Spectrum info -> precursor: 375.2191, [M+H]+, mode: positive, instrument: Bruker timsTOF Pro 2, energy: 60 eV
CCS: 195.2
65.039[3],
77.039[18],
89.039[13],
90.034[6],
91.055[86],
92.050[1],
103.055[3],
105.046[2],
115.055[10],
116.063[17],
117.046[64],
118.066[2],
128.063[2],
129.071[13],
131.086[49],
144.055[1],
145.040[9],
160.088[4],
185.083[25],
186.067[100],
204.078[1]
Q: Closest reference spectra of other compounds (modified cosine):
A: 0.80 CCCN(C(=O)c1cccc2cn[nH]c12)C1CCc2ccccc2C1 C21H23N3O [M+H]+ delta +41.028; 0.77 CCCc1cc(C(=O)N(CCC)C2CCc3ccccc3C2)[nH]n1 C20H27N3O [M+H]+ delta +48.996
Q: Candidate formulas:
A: C19H34O5S (-2.3 ppm), C23H26N4O (+3.1 ppm), C23H34S2 (+4.4 ppm), C22H30O5 (+6.7 ppm), C20H32F2O2S (+7.3 ppm); 50 CHNOPSFCl formulas within 10 ppm
Q: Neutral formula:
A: C23H26N4O
Q: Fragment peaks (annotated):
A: 186.067 C10H8N3O+; 185.083 C10H9N4+; 131.086 C10H11+; 91.055 C7H7+; 77.039 C6H5+
Q: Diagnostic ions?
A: 91.055 = benzyl/tropylium, 77.039 = phenyl
Q: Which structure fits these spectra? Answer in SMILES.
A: CCCN(C(=O)c1nc(C)n(-c2ccccc2)n1)C1CCc2ccccc2C1
Q: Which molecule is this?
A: 5-methyl-1-phenyl-N-propyl-N-(1,2,3,4-tetrahydronaphthalen-2-yl)-1H-1,2,4-triazole-3-carboxamide
